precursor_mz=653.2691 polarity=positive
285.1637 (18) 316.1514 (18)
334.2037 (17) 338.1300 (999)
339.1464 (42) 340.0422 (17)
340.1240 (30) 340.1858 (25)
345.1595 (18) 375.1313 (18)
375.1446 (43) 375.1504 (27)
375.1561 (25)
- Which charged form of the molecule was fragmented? [2M+Na]+
- Candidate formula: C17H21N3OS
- Instrument: Bruker timsTOF Pro 2
- CE: 40 eV
- CCS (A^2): 250.6
